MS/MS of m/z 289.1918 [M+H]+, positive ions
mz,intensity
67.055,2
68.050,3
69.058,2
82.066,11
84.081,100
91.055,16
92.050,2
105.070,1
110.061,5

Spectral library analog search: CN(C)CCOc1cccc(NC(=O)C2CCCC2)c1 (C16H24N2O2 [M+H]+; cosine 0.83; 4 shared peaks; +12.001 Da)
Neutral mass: 288.1838
Elemental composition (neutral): C17H24N2O2
SMILES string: CC1(O)CCN(C(=O)NCC2CC(c3ccccc3)C2)C1
Compound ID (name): 3-hydroxy-3-methyl-N-[(3-phenylcyclobutyl)methyl]pyrrolidine-1-carboxamide
Instrument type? Bruker timsTOF Pro 2
CE: 40 eV
CCS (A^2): 169.3
